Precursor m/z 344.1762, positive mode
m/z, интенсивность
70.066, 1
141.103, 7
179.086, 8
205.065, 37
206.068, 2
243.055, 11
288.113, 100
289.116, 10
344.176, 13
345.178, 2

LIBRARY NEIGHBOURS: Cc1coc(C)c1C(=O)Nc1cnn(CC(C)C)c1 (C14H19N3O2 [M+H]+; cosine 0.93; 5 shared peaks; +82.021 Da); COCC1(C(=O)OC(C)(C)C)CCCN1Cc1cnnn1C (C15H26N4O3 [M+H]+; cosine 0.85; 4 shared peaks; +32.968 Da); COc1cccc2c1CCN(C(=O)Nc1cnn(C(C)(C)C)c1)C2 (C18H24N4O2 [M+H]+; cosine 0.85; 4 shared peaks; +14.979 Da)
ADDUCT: [M+H]+
FORMULA: C14H25N5O3S
FRAGMENTS: 288.113 C10H18N5O3S+; 243.055 C8H11N4O3S+; 205.065 C7H13N2O3S+
GROUPS: sulfonamide; urea; pyrrolidine; pyrazole
SMILES: CCNS(=O)(=O)C1CCN(C(=O)Nc2cnn(C(C)(C)C)c2)C1
INSTRUMENT: Bruker timsTOF Pro 2
COLLISION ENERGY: 20 eV
CCS: 187.8
